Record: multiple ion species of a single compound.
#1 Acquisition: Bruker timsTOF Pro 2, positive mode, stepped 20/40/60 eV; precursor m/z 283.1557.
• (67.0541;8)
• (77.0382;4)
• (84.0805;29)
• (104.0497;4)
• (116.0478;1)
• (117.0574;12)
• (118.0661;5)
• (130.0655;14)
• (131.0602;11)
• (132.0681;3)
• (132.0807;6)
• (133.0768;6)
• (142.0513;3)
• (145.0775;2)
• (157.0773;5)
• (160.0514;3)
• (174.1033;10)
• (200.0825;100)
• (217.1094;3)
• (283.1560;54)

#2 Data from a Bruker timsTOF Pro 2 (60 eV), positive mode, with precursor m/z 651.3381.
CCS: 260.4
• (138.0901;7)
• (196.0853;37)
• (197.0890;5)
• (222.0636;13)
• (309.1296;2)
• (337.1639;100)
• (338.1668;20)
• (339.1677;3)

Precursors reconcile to 314.1746 from 283.1557 as [M+H-CH3OH]+, 314.1744 from 651.3381 as [2M+Na]+.
{"formula": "C17H22N4O2", "fragments": "from the [2M+Na]+ precursor, 337.1639 C17H22N4NaO2+; 222.0636 C11H9N3NaO+; 196.0853 C10H11N3Na+; 138.0901 C6H13NNaO+", "smiles": "COC1(CNC(=O)Nc2cc(C)n(-c3ccccc3)n2)CCC1", "name": "3-[(1-methoxycyclobutyl)methyl]-1-(5-methyl-1-phenyl-1H-pyrazol-3-yl)urea"}
